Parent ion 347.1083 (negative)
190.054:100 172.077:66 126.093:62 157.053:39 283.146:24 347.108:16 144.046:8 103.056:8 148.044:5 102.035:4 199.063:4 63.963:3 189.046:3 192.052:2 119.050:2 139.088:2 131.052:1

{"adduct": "[M-H]-", "candidate_formulas": "C17H20N2O4S (+3.4 ppm), C9H16F4N6O4 (-3.8 ppm), C10H23ClFN4O4P (+7.6 ppm); 93 CHNOPSFCl formulas within 10 ppm", "formula": "C17H20N2O4S", "fragments": "190.054 C7H12NO3S-, 144.046 C9H6NO-, 126.093 C7H12NO-", "smiles": "O=C(CS(=O)(=O)Cc1cc(-c2ccccc2)on1)NC1CCCC1", "instrument": "Bruker timsTOF Pro 2", "collision_energy": "20/40/60 eV combined", "ccs": "181.1"}
